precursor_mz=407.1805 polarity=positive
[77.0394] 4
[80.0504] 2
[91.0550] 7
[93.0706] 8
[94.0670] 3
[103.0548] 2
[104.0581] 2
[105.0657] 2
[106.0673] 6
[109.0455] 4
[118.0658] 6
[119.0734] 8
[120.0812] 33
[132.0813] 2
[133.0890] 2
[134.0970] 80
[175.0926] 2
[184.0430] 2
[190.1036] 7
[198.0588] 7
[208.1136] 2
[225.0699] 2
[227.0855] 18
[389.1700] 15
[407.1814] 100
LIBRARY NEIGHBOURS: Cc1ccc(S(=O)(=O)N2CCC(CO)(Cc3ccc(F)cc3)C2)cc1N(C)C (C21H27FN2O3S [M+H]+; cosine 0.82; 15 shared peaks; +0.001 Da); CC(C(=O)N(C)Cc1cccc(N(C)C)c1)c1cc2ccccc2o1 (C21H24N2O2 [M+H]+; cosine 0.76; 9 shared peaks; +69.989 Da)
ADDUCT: [M+H]+
CANDIDATE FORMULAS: C13H29ClF2N6O2S (+0.7 ppm), C21H27FN2O3S (+1.4 ppm), C16H32ClFO8 (-9.2 ppm); 135 CHNOPSFCl formulas within 10 ppm
FORMULA: C21H27FN2O3S
DIAGNOSTIC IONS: 109.0455 = fluorobenzyl
GROUPS: alcohol, aniline nitrogen, sulfonamide, benzene ring, piperidine, aryl fluoride
SMILES: Cc1ccc(S(=O)(=O)N2CCC(O)(Cc3ccccc3F)CC2)cc1N(C)C
INSTRUMENT: Bruker timsTOF Pro 2
COLLISION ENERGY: stepped 20/40/60 eV
CCS: 205.3
